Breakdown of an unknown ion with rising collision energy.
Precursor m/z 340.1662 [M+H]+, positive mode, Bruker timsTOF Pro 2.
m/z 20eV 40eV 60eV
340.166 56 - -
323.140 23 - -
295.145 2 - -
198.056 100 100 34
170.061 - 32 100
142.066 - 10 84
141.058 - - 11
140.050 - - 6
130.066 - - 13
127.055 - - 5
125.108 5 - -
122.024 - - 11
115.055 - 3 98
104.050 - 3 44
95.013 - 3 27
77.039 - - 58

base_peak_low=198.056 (C12H8NO2+); base_peak_high=170.061 (C11H8NO+)
fragments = 323.140 C19H19N2O3+, 198.056 C12H8NO2+, 170.061 C11H8NO+, 142.066 C10H8N+, 141.058 C10H7N+, 122.024 C6H4NO2+, 104.050 C7H6N+, 77.039 C6H5+
formula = C19H21N3O3
smiles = C1(C(N)=O)CCC(C)N(C(=O)c2ccc(Oc3ccccc3)nc2)C1
